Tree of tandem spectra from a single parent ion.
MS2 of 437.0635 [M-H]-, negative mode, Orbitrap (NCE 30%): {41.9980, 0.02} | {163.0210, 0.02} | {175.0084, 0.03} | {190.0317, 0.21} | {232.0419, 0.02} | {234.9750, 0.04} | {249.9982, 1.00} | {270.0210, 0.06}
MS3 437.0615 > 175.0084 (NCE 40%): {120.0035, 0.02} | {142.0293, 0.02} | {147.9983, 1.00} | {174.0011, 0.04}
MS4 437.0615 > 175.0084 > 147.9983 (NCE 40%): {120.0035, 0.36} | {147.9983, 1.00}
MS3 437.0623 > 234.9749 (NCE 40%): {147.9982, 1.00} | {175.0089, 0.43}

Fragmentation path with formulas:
C22H17N2O4S2- -(C12H12NO2)-> C10H5NO2S2-
1. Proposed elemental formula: C22H18N2O4S2
2. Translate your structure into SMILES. COc1ccc(C2c3sc(=O)[nH]c3SC3C(=O)N(c4ccc(C)cc4)C(=O)C32)cc1
